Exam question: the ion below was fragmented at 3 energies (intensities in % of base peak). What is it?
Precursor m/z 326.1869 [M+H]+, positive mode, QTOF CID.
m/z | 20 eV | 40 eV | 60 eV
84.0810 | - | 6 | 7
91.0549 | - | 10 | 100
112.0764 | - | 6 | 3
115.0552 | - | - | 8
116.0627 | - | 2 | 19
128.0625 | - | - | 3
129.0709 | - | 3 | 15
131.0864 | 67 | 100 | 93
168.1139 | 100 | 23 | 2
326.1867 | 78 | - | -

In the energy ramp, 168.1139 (C8H14N3O+) starts as the base peak and 91.0549 (C7H7+) ends as it.
- Label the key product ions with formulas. 168.1139 C8H14N3O+; 131.0864 C10H11+; 129.0709 C10H9+; 116.0627 C9H8+; 91.0549 C7H7+
- Assigned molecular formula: C19H23N3O2
- SMILES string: Cc1noc(C2CCN(C(=O)C3CCCc4ccccc43)CC2)n1
